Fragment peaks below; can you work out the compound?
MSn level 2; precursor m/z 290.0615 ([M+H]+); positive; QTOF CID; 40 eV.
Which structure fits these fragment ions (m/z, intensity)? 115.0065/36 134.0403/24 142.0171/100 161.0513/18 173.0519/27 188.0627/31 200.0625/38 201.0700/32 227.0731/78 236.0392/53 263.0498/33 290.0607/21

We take [M+H]+, so the intact neutral weighs 290.0615 - 1.0073 = 289.0542 Da.
Elemental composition C13H9ClFN5 (+4.1 ppm, RDBE 11), picked from 47 formulas within 10 ppm.
Given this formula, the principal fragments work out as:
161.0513 C9H6FN2+, loss of C4H4ClN3
115.0065 C4H4ClN2+, loss of C9H6FN3
Interpreted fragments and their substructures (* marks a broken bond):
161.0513 *c1cnn(-c2ccccc2F)c1
115.0065 *c1ncncc1Cl
We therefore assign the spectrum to Fc1ccccc1-n1cc(Nc2ncncc2Cl)cn1, a compound of formula C13H9ClFN5.
